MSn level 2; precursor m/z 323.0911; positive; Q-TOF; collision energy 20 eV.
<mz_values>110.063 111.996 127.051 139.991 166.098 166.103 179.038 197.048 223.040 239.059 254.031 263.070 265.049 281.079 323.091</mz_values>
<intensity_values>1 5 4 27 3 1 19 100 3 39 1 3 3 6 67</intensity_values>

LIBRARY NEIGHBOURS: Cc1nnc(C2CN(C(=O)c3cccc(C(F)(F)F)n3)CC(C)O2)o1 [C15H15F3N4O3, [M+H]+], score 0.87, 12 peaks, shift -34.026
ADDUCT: [M+H]+
FORMULA: C14H15ClN4O3
FRAGMENTS: 239.059 C11H12ClN2O2+, 197.048 C9H10ClN2O+, 139.991 C6H3ClNO+
SMILES: Cc1nnc(C2CN(C(=O)c3ccc(Cl)cn3)CC(C)O2)o1
